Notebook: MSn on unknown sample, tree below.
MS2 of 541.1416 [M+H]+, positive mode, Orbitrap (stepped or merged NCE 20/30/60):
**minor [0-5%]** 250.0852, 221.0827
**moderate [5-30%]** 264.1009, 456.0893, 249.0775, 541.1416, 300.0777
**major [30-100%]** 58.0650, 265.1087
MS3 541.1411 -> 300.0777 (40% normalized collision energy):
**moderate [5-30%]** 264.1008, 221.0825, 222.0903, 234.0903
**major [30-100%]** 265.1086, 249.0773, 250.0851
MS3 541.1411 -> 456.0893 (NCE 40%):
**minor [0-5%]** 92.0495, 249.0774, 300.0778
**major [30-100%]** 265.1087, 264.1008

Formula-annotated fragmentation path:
C25H26ClN6O4S+ -(C4H7NO)-> C21H19ClN5O3S+
{"formula": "C25H25ClN6O4S", "name": "Pilaralisib", "smiles": "COc1ccc(Cl)c(Nc2nc3ccccc3nc2NS(=O)(=O)c2cccc(NC(=O)C(C)(C)N)c2)c1"}
